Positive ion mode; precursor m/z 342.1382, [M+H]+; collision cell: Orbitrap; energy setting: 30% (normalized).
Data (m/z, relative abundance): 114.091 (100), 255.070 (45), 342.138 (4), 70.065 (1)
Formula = C17H19N5OS
Smiles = c1ccc(-c2cc(SCCN3CCOCC3)n3ncnc3n2)cc1
